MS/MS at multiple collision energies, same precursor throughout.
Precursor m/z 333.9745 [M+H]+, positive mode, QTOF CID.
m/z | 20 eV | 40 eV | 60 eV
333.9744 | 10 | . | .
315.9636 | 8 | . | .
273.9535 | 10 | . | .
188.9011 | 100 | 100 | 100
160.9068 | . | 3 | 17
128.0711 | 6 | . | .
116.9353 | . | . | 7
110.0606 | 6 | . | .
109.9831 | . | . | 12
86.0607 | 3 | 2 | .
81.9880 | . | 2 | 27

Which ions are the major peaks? 273.9535 C9H9BrNO2S+; 188.9011 C5H2BrOS+; 160.9068 C4H2BrS+; 109.9831 C5H2OS+; 81.9880 C4H2S+
Neutral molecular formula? C11H12BrNO4S
Can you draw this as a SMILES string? O=C(O)CC1CN(C(=O)c2sccc2Br)CCO1
